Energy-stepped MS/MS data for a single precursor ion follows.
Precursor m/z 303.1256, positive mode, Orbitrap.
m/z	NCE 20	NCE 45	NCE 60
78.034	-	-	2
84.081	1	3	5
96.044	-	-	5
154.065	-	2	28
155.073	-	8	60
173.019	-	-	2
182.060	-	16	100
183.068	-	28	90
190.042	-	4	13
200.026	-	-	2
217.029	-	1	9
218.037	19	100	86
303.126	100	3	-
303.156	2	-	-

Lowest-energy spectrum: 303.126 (C17H20ClN2O+) on top. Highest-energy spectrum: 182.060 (C12H8NO+) on top.
Adduct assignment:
[M+H]+
Which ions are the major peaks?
218.037 C12H9ClNO+, 190.042 C11H9ClN+, 182.060 C12H8NO+, 155.073 C11H9N+, 154.065 C11H8N+
Neutral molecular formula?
C17H19ClN2O
Identify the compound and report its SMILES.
Clc1ccccc1Oc1ncccc1CN1CCCCC1
